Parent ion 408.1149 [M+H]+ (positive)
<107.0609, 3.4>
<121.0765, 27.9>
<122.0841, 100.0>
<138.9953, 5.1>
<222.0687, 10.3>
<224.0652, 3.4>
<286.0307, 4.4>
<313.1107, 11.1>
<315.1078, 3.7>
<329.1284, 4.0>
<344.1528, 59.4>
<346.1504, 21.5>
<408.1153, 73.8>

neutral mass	407.1070
formula	C19H22ClN3O3S
fragments	286.0307 C12H13ClNO3S+; 222.0687 C12H13ClNO+; 138.9953 C5H3N2OS+; 122.0841 C7H10N2+; 121.0765 C7H9N2+; 107.0609 C6H7N2+
smiles	CN(Cc1ccncc1)S(=O)(=O)C1CCCN(C(=O)c2cccc(Cl)c2)C1
instrument	Bruker timsTOF Pro 2
collision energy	20 eV
ccs	188.4
